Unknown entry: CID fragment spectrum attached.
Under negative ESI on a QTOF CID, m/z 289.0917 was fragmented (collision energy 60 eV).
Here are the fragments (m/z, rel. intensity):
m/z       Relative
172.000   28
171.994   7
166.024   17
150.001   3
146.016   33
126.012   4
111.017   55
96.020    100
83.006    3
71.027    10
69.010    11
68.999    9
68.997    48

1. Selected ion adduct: [M-H]-
2. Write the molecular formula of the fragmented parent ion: C11H12F3N4O2-
3. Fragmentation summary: 166.024 C4H3F3N3O-; 111.017 C2H2F3N2-; 96.020 C3H2N3O-; 69.010 C2HN2O-; 68.997 CF3-
4. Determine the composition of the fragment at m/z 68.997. CF3-
5. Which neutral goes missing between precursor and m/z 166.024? C7H9NO
6. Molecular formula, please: C11H13F3N4O2
7. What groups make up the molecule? urea, trifluoromethyl
8. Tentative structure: CC1(NC(=O)NCc2nc(C(F)(F)F)no2)CC=CC1
